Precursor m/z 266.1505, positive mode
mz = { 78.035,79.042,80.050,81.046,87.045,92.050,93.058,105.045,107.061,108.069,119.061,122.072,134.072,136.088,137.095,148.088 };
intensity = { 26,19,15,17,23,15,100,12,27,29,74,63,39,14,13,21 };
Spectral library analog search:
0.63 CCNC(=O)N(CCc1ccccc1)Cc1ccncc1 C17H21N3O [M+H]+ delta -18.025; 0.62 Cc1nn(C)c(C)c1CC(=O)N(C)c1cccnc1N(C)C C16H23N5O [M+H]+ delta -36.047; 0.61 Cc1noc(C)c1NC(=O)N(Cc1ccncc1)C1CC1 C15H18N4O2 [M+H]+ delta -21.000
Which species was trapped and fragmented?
[M+H]+
Monoisotopic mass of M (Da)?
265.1426
Which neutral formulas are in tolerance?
C13H19N3O3 (+2.2 ppm), C11H21F2N3S (+3.0 ppm), C11H24NO4P (-4.0 ppm), C8H20ClN7O (+5.4 ppm), C13H22ClF2N (+8.8 ppm); 10 CHNOPSFCl formulas within 10 ppm
Give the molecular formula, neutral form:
C13H19N3O3
Rings/DBs:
6
Identify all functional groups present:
amide; pyridine
Structure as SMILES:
CN(C)c1ncccc1N(C)C(=O)C1COCCO1
MS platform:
Bruker timsTOF Pro 2
CE:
60 eV
CCS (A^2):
159.7
